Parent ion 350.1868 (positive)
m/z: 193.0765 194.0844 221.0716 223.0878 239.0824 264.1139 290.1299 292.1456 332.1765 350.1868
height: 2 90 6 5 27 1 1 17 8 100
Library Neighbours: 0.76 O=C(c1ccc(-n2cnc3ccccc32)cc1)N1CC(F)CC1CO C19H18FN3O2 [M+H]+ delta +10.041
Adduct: [M+H]+
Candidate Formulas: C21H23N3O2 (+1.4 ppm), C11H24FN9OS (-3.8 ppm), C15H28ClN3O4 (+7.7 ppm); 39 CHNOPSFCl formulas within 10 ppm
Formula: C21H23N3O2
Fragments: 332.1765 C21H22N3O+; 292.1456 C18H18N3O+; 223.0878 C14H11N2O+; 221.0716 C14H9N2O+; 194.0844 C13H10N2+
Smiles: CC(C)(O)C1CCCN1C(=O)c1ccc(-n2cnc3ccccc32)cc1
Name: 2-{1-[4-(1H-1,3-benzodiazol-1-yl)benzoyl]pyrrolidin-2-yl}propan-2-ol
Instrument: Bruker timsTOF Pro 2
Collision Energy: 40 eV
Ccs: 196.1
